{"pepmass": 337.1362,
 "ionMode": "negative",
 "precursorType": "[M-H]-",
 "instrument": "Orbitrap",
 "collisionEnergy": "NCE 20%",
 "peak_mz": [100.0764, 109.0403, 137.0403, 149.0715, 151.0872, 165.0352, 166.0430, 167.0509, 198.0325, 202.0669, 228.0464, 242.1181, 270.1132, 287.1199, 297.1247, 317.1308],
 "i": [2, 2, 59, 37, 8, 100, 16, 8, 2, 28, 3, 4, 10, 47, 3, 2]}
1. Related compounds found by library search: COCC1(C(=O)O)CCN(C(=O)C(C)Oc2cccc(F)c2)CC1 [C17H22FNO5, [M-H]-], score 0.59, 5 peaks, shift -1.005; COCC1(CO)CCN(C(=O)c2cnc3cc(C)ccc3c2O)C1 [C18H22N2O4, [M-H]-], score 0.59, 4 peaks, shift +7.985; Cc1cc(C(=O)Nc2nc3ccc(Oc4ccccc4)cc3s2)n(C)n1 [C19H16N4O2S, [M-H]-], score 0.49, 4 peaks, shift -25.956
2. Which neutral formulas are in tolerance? C22H23ClO (-0.8 ppm), C11H22N4O8 (-0.8 ppm), C11H21F2N6O2P (+0.9 ppm), C17H20F2N2O3 (-2.1 ppm), C18H24FO3P (-3.6 ppm); 28 CHNOPSFCl formulas within 5 ppm
3. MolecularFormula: C17H20F2N2O3
4. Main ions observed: 287.1199 C16H16FN2O2-, 149.0715 C8H9N2O-, 137.0403 C8H6FO-
5. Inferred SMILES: CC(C)N1C(=O)CCC1C(=O)NC1(c2c(F)cccc2F)COC1
